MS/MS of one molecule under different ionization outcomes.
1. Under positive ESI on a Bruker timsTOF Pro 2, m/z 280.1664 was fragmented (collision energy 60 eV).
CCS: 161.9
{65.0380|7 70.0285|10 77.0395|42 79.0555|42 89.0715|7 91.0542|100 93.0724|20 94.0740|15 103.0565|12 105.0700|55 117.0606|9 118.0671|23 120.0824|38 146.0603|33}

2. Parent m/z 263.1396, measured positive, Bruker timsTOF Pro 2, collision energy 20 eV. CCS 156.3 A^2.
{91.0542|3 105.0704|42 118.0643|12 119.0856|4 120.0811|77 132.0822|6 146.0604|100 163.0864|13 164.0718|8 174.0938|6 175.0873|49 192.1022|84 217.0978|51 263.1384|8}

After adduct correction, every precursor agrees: 279.1591 from 280.1664 as [M+H]+; 279.1589 from 263.1396 as [M+H-NH3]+.
1. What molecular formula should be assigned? C14H21N3O3
2. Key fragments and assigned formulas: from the [M+H-NH3]+ precursor, 217.0978 C12H13N2O2+; 192.1022 C11H14NO2+; 175.0873 C10H11N2O+; 146.0604 C9H8NO+; 120.0811 C8H10N+
3. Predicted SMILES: CCOCc1ccccc1CNC(=O)NCCC(N)=O
